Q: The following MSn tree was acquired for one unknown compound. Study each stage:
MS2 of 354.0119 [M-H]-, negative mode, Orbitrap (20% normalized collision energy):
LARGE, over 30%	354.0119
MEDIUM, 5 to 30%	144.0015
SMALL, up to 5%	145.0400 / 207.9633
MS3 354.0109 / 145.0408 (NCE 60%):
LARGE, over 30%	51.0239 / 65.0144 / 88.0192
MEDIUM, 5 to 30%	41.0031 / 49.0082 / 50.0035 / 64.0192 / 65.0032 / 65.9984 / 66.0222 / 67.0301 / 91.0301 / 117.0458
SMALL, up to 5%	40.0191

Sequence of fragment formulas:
C14H10ClFN3O3S-, minus C6H5ClFNO2S gives C8H5N2O-
{"formula": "C14H11ClFN3O3S", "name": "N-(3-CHLORO-4-FLUOROPHENYL)-2-METHYL-5-(1H-PYRAZOL-5-YL)FURAN-3-SULFONAMIDE", "smiles": "Cc1oc(-c2ccn[nH]2)cc1S(=O)(=O)Nc1ccc(F)c(Cl)c1"}
